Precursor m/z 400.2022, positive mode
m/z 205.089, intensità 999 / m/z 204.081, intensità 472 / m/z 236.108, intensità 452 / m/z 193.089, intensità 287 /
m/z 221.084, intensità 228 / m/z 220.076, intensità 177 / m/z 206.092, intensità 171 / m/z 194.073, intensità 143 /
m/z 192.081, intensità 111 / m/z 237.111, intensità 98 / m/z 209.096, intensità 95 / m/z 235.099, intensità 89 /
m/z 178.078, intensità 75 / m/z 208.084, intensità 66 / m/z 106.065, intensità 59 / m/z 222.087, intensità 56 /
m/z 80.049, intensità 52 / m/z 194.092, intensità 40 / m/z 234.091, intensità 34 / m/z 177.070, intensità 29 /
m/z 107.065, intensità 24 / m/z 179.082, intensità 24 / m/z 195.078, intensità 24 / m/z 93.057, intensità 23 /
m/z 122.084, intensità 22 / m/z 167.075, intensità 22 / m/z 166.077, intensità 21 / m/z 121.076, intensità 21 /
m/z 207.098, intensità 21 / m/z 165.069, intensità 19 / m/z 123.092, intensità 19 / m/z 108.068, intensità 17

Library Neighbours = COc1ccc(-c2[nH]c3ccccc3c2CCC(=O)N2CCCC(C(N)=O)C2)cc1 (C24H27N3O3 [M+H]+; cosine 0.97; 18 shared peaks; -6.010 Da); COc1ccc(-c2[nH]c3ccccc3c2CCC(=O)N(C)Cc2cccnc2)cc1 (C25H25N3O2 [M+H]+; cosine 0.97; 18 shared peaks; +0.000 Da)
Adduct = [M+H]+
Neutral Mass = 399.1947
Formula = C25H25N3O2
Fragments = 236.108 C16H14NO+, 235.099 C16H13NO+, 221.084 C15H11NO+, 220.076 C15H10NO+, 205.089 C15H11N+, 204.081 C15H10N+, 193.089 C14H11N+, 192.081 C14H10N+
Smiles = c1ccc2c(CCC(=O)NC(C)c3ccncc3)c(-c3ccc(OC)cc3)[nH]c2c1
Instrument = Bruker timsTOF Pro 2
Collision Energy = 60 eV
Ccs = 194.9
